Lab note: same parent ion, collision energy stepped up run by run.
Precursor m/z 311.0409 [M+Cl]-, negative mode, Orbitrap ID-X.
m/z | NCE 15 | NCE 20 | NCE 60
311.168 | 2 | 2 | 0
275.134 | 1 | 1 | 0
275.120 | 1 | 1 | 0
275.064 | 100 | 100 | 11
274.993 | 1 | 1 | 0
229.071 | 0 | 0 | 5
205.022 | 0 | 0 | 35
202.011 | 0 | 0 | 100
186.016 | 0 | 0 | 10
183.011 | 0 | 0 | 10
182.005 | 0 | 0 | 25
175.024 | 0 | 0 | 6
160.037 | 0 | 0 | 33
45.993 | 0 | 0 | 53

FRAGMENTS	275.064 C11H10F3N2O3-; 160.037 C7H5F3N-; 45.993 NO2-
FORMULA	C11H11F3N2O3
SMILES	CC(C)C(=O)Nc1ccc([N+](=O)[O-])c(C(F)(F)F)c1
NAME	flutamide
